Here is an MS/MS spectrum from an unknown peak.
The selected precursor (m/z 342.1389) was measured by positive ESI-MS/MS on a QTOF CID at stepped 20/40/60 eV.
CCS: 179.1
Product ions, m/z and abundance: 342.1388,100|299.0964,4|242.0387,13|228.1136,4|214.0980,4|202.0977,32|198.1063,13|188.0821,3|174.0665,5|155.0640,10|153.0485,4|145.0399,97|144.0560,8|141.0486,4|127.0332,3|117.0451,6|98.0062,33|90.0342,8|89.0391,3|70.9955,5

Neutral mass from [M+H]+: 342.1389 - 1.0073 = 341.1316 Da.
Mass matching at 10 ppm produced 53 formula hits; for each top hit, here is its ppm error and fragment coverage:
C9H21ClFN9S +0.9 ppm, 90%
C14H20FN5O2S -1.6 ppm, 93%
C17H19N5OS +1.7 ppm, 100%
C15H24N3O2PS -3.1 ppm, 93%
C16H24ClN3OS -3.6 ppm, 90%
We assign C17H19N5OS, which fits the MS/MS peaks best (+1.7 ppm; RDBE = 11).
Main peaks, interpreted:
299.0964 C15H15N4OS+, loss of C2H5N
202.0977 C11H12N3O+, loss of C6H8N2S
198.1063 C9H16N3S+, loss of C8H4N2O
174.0665 C9H8N3O+, loss of C8H12N2S
155.0640 C7H11N2S+, loss of C10H9N3O
145.0399 C8H5N2O+, loss of C9H15N3S
144.0560 C8H6N3+, loss of C9H14N2OS
117.0451 C7H5N2+, loss of C10H15N3OS
98.0062 C4H4NS+, loss of C13H16N4O
Which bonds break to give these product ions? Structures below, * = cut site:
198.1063 *N1CCCN(Cc2cscn2)CC1
145.0399 *C(=O)c1n[nH]c2ccccc12
117.0451 *c1n[nH]c2ccccc12
98.0062 *Cc1cscn1
It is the C17H19N5OS compound drawn as O=C(c1n[nH]c2ccccc12)N1CCCN(Cc2cscn2)CC1.
